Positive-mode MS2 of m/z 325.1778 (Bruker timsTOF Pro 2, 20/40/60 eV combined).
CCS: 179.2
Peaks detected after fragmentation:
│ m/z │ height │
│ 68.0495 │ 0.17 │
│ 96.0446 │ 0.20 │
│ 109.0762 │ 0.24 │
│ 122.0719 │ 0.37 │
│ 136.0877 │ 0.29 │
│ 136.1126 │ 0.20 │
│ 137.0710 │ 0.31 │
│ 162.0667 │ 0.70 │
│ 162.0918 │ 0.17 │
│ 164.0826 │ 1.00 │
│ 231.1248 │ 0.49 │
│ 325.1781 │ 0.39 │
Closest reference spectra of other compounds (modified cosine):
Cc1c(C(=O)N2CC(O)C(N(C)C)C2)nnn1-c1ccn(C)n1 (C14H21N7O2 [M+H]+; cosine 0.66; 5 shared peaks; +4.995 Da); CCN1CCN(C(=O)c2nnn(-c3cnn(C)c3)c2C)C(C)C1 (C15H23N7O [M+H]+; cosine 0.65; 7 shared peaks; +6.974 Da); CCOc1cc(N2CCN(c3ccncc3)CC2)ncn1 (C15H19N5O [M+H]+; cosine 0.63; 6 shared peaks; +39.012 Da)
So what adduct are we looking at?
[M+H]+
What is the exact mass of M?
324.1699
Formula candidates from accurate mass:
C15H29ClO5 (+0.5 ppm), C17H20N6O (+2.0 ppm), C14H24N6OS (-8.4 ppm), C11H25ClN6O3 (+8.8 ppm); 35 CHNOPSFCl formulas within 10 ppm
Top-ranked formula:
C17H20N6O
SMILES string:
Cc1c(C(=O)N2CC3C4C=CC(C4)C3C2)nnn1-c1cnn(C)c1
